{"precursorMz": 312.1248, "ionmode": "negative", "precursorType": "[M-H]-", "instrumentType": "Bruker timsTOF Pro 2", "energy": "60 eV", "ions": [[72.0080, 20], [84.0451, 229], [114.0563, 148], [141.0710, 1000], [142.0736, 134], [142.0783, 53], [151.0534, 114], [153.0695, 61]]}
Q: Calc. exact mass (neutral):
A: 313.1314
Q: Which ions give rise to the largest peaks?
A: 141.0710 C11H9-; 114.0563 C5H8NO2-; 84.0451 C4H6NO-
Q: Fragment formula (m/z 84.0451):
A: C4H6NO-
Q: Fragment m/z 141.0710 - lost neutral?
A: C7H9NO4
Q: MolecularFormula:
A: C18H19NO4
Q: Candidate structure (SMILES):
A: O=C(O)C(Cc1cccc2ccccc12)NC(=O)C1CCCO1
